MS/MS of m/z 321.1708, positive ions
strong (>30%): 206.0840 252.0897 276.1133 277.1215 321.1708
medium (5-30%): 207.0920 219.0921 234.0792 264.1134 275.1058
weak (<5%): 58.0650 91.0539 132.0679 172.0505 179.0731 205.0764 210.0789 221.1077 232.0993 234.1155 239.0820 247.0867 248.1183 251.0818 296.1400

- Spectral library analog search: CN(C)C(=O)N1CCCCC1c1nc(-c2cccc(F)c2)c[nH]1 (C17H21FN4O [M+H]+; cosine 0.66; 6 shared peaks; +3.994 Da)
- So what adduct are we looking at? [M+H]+
- Best-fit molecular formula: C19H20N4O
- Annotated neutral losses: C2H7N (dimethylamine or ethylamine) to 276.1133
- What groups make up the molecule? lactam; tertiary amine; benzene ring; imidazole
- Tentative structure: CN(C)Cc1ccc(-c2nc3cccc4c3n2CCNC4=O)cc1
- Instrument: Orbitrap ID-X
- Which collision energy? merged NCE 20/45/60
